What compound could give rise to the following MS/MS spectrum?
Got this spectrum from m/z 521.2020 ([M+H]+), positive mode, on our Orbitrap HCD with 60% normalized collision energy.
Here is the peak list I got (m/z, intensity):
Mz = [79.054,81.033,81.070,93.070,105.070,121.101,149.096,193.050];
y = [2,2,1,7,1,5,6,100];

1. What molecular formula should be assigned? C26H32O11
2. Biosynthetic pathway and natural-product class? Polyketides; Chromanes
3. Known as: cypellocarpin C
4. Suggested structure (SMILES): Cc1cc(=O)c2c(O)cc(OC3OC(COC(=O)C4=CCC(C(C)(C)O)CC4)C(O)C(O)C3O)cc2o1
